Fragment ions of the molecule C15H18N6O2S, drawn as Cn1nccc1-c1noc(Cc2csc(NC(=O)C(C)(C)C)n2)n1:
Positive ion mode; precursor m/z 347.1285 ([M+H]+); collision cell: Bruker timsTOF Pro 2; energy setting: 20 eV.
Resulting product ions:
<peaks>
347.129 | 100% "C15H19N6O2S+"
197.075 | 94% "C9H13N2OS+"
123.067 | 91% "C5H7N4+"
225.070 | 72%
263.072 | 4% "C10H11N6OS+"
141.012 | 3% "C5H5N2OS+"
</peaks>
CCS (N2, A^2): 185.1
